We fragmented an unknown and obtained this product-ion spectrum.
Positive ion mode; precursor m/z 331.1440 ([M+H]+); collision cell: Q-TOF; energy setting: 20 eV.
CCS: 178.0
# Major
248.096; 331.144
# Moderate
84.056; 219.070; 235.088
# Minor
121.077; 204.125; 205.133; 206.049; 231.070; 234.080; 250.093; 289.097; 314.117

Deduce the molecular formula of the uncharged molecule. C16H19ClN6. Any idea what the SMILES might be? CC(C)c1c(NCc2ncnn2C)cnn1-c1ccccc1Cl.
